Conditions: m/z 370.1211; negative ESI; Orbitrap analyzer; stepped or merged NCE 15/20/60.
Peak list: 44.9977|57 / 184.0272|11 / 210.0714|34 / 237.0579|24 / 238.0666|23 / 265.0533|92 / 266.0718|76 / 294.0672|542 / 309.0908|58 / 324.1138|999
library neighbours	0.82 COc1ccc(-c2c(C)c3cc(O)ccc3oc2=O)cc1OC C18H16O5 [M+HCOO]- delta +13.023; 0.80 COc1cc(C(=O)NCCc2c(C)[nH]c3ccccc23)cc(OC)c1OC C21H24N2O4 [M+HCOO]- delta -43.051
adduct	[M+HCOO]-
candidate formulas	C18H16FN3O2 (+0.7 ppm), C13H19F4N3S (-2.1 ppm), C17H21ClFNO2 (-4.9 ppm); 25 CHNOPSFCl formulas within 5 ppm
formula	C18H16FN3O2
fragments	324.1138 C18H15FN3O2-
class	Benzenoids > Phenol ethers > Anisoles
smiles	COc1cc2c(cc1OC)-c1[nH]nc(Nc3cccc(F)c3)c1C2
